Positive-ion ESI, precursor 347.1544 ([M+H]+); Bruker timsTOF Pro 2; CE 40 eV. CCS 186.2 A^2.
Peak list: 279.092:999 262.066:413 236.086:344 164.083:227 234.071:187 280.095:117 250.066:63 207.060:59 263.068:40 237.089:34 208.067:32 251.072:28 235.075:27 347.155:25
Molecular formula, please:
C17H22N4O2S
Any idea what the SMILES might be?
Cc1nc(-c2c(C)c(C)nn(C)c2=O)sc1C(=O)NC(C)C1CC1
Name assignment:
N-(1-cyclopropylethyl)-4-methyl-2-(2,5,6-trimethyl-3-oxo-2,3-dihydropyridazin-4-yl)-1,3-thiazole-5-carboxamide
